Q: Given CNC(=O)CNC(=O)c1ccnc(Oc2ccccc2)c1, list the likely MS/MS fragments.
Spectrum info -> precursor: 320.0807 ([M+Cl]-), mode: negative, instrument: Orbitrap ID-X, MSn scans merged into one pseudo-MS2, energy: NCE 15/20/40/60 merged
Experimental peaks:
113.036  1.00 [C4H5N2O2-]
93.035  0.82 [C6H5O-]
284.104  0.75 [C15H14N3O3-]
41.998  0.27 [CNO-]
170.061  0.10 [C11H8NO-]
227.083  0.10 [C13H11N2O2-]
85.041  0.08 [C3H5N2O-]
253.062  0.06 [C14H9N2O3-]
320.080  0.05
209.072  0.04 [C13H9N2O-]
65.040  0.02 [C5H5-]
